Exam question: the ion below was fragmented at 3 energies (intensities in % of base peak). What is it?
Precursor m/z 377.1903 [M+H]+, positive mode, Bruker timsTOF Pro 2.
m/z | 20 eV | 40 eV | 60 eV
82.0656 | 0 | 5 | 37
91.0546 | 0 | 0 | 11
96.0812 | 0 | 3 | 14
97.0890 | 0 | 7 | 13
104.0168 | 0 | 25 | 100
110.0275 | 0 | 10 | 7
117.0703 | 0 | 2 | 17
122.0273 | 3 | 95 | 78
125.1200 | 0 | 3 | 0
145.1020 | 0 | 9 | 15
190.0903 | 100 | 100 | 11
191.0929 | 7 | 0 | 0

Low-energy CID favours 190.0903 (C8H16NO2S+), whereas high-energy CID favours 104.0168 (C3H6NOS+).
Peak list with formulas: 190.0903 C8H16NO2S+, 145.1020 C11H13+, 122.0273 C3H8NO2S+, 117.0703 C9H9+, 104.0168 C3H6NOS+, 97.0890 C6H11N+, 96.0812 C6H10N+, 91.0546 C7H7+. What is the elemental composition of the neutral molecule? C20H28N2O3S. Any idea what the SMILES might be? O=C(NC1CCc2ccccc2CC1)N1CCC2(CCC2)S(=O)(=O)CC1.
